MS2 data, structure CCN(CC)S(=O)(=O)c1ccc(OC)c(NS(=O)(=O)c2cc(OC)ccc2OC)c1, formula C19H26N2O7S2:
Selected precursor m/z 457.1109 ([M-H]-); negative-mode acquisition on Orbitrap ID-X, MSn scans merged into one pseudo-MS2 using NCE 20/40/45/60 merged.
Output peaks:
{121.0294 / 100 <C7H5O2->, 457.1107 / 79 <C19H25N2O7S2->, 320.0593 / 32 <C15H14NO5S->, 92.0267 / 30 <C6H4O->, 347.1067 / 26, 168.9959 / 21 <C7H5O3S->, 210.0556 / 19, 199.0064 / 18 <C8H7O4S->, 135.0450 / 12 <C8H7O2->, 151.0395 / 11, 332.0831 / 10, 292.0644 / 10 <C14H14NO4S->}
